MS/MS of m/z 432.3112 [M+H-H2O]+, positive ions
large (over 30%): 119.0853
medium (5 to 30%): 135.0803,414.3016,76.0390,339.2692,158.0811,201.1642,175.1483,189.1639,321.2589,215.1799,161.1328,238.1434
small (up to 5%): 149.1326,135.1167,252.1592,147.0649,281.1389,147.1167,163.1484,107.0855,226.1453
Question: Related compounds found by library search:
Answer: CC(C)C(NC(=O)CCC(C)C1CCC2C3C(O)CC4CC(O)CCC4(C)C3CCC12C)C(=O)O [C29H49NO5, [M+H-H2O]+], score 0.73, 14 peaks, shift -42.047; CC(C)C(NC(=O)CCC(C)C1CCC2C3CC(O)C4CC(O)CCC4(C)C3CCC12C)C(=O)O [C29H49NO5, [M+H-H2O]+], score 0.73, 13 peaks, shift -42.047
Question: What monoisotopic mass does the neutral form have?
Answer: 449.3141
Question: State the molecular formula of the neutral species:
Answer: C26H43NO5
Question: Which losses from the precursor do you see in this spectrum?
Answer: H2O (water) to 414.3016
Question: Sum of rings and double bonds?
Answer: 6
Question: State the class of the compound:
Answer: Bile acids, alcohols and derivatives
Question: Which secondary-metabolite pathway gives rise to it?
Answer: Terpenoids; Steroids; Cholane steroids
Question: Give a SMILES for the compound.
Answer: CC(CCC(=O)NCC(=O)O)C1CCC2C3C(O)CC4CC(O)CCC4(C)C3CCC12C
Question: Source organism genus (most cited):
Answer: Homo
Question: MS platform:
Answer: Orbitrap ID-X
Question: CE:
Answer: 20% (normalized)
